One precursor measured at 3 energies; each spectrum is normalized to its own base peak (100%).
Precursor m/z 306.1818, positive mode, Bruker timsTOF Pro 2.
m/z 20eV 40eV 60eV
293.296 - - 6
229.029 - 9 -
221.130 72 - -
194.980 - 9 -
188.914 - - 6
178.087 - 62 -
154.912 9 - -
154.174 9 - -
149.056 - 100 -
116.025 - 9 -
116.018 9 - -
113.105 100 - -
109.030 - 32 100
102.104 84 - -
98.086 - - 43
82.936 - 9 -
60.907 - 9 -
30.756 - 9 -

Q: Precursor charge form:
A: [M+H]+
Q: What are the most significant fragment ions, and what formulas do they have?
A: 221.130 C12H17N2O2+; 178.087 C10H12NO2+; 109.030 C6H5O2+; 98.086 C5H10N2+
Q: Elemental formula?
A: C16H23N3O3
Q: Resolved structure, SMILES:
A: C1CN(C(=O)c2ccoc2C)CCN1C(C)C(=O)NC1CC1
Q: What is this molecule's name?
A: N-cyclopropyl-2-[4-(2-methylfuran-3-carbonyl)piperazin-1-yl]propanamide
